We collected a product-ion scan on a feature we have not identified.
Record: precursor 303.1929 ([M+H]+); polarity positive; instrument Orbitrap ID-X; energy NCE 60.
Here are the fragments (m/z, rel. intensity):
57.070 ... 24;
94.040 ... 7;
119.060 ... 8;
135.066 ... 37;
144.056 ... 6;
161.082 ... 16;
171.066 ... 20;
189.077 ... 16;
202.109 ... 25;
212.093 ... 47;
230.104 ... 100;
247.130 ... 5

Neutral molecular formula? C15H22N6O. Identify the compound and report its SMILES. C1CN(c2nccn3c(C)nnc23)CC1C(=O)NC(C)(C)C.
